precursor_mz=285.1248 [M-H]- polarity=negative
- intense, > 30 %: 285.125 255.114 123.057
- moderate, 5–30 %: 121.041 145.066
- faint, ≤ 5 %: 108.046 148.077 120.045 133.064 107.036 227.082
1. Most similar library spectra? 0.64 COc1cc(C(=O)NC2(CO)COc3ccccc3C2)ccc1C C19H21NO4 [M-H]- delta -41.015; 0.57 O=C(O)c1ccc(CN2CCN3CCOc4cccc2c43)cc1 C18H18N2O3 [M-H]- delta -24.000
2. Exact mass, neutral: 286.1317
3. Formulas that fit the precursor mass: C16H18N2O3 (+1.2 ppm), C10H24Cl2N4O (-2.2 ppm), C11H24FO5P (-8.6 ppm); 32 CHNOPSFCl formulas within 10 ppm
4. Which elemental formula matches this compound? C16H18N2O3
5. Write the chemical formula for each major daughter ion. 255.114 C15H15N2O2-; 145.066 C10H9O-; 123.057 C6H7N2O-; 121.041 C6H5N2O-; 108.046 C6H6NO-
6. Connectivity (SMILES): OCC1(NCc2ncccc2O)CCOc2ccccc21
7. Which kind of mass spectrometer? Bruker timsTOF Pro 2
8. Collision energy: 20 eV
9. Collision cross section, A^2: 164.9
